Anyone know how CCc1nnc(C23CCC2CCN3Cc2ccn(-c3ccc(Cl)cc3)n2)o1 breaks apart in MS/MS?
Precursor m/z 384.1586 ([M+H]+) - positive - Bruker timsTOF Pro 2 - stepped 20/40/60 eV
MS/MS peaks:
{384.1590, 17} = C20H23ClN5O+, {311.1063, 3}, {286.1110, 52} = C16H17ClN3+, {272.0951, 5} = C15H15ClN3+, {191.0375, 100} = C10H8ClN2+, {164.0264, 3}, {156.0685, 9} = C10H8N2+, {155.0607, 4} = C10H7N2+, {151.0187, 5}, {150.0108, 3}, {129.0576, 4}, {111.0000, 2} = C6H4Cl+.
